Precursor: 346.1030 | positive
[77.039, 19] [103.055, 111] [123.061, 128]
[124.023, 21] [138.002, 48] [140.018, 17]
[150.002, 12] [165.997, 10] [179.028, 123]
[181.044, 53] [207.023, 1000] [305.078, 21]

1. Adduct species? [M+H]+
2. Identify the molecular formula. C17H16FN3O2S
3. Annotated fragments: 123.061 C8H8F+
4. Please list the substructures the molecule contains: amide; benzene ring; thiophene; pyrimidine; aryl fluoride
5. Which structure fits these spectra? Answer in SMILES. Cc1c(C(=O)NCCc2cccc(F)c2)sc2ncn(C)c(=O)c12
6. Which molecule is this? N-[2-(3-fluorophenyl)ethyl]-3,5-dimethyl-4-oxo-3H,4H-thieno[2,3-d]pyrimidine-6-carboxamide
7. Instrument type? Bruker timsTOF Pro 2
8. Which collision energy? 40 eV
9. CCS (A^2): 178.8
